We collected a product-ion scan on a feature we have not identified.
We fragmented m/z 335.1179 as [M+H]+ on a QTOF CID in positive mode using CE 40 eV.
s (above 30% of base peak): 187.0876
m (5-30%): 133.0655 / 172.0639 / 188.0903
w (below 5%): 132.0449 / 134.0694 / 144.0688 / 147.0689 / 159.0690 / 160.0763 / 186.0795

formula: C15H18N4O3S
smiles: N#CCCCS(=O)(=O)NCc1nc(-c2ccc(OC)cc2)c[nH]1
